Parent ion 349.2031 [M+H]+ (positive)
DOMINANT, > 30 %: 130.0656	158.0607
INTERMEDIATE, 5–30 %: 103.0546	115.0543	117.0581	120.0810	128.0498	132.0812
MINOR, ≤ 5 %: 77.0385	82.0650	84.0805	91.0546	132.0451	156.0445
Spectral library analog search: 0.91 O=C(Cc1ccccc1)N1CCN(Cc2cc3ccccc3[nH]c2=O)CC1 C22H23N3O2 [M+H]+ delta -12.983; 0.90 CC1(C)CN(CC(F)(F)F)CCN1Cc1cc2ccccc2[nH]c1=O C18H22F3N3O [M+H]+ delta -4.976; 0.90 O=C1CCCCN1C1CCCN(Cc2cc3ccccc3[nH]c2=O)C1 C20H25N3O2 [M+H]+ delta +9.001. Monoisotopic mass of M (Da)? 348.1950. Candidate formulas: C21H24N4O (+2.3 ppm), C15H26F2N4O3 (-4.2 ppm), C19H34Cl2O (-8.2 ppm), C15H29ClN4O3 (+8.6 ppm); 33 CHNOPSFCl formulas within 10 ppm. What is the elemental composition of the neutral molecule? C21H24N4O. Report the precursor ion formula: C21H25N4O+. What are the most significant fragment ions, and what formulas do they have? 158.0607 C10H8NO+, 132.0812 C9H10N+, 130.0656 C9H8N+, 128.0498 C9H6N+, 120.0810 C8H10N+, 117.0581 C8H7N+, 115.0543 C9H7+, 103.0546 C8H7+. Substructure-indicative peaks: 77.0385 = phenyl. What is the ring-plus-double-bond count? 12. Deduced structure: CN1CCC(CNCc2cc3ccccc3nc2O)C1c1cccnc1. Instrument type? Bruker timsTOF Pro 2. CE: 60 eV. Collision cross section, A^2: 184.2.
